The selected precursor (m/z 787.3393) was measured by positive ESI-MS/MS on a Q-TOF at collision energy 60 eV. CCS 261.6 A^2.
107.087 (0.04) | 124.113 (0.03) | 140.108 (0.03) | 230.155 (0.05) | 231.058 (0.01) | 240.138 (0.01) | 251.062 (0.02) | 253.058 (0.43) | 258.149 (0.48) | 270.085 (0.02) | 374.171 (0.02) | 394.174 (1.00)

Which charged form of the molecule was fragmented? [2M+H]+. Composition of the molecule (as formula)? C20H22F3N3O2. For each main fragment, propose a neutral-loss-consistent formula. 394.174 C20H23F3N3O2+, 258.149 C16H20NO2+, 253.058 C12H8F3N2O+. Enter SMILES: c1cc(C(F)(F)F)nn1Cc1ccc(C(=O)N2CCC3(CO)CCCC23)cc1.
